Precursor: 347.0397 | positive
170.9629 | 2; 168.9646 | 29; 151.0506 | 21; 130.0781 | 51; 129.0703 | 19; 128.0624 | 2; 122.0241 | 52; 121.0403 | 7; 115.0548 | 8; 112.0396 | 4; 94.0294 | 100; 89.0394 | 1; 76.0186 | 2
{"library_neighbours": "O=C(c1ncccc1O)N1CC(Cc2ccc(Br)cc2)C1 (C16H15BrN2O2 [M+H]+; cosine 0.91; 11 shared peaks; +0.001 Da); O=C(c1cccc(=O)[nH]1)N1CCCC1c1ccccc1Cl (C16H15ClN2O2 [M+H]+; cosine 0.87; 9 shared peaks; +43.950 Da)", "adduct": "[M+H]+", "formula": "C16H15BrN2O2", "fragments": "168.9646 C7H6Br+; 151.0506 C7H7N2O2+; 130.0781 C10H10+; 129.0703 C10H9+; 122.0241 C6H4NO2+; 121.0403 C6H5N2O+; 115.0548 C9H7+; 94.0294 C5H4NO+", "smiles": "O=C(c1cc(O)ccn1)N1CC(Cc2ccccc2Br)C1", "instrument": "Bruker timsTOF Pro 2", "collision_energy": "40 eV", "ccs": "173.7"}
